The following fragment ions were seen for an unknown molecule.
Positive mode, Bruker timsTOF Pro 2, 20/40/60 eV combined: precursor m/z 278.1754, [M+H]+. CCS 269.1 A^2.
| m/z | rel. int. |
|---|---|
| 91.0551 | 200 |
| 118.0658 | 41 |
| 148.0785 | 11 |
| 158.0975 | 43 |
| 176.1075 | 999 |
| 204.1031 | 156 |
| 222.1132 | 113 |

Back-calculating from [M+H]+, 278.1754 - 1.0073 yields a neutral mass of 277.1681 Da.
With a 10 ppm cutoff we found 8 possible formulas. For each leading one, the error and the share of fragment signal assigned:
C16H23NO3 +1.2 ppm, 99%
C11H24ClN5O +4.3 ppm, 17%
C10H24N5O2P +4.9 ppm, 97%
C9H20FN7O2 +6.8 ppm, 77%
C14H20FN5 -7.8 ppm, 18%
Fragment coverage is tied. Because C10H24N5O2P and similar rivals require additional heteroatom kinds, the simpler C16H23NO3 is chosen (+1.2 ppm; RDBE 6).
The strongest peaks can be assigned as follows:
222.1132 C12H16NO3+, loss of butene (C4H8)
204.1031 C12H14NO2+, loss of C4H10O
176.1075 C11H14NO+, loss of C5H10O2
158.0975 C11H12N+, loss of C5H12O3
118.0658 C8H8N+, loss of C8H16O3
91.0551 C7H7+, loss of C9H17NO3; benzyl/tropylium
Possible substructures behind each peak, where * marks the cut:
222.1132 *OC(C(=O)N1CCC(O)C1)c1ccccc1
204.1031 *C(C(=O)N1CCC(O)C1)c1ccccc1
91.0551 *C(*)c1ccccc1
Pretty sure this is CC(C)(C)OC(C(=O)N1CCC(O)C1)c1ccccc1 - formula checks out as C16H23NO3.
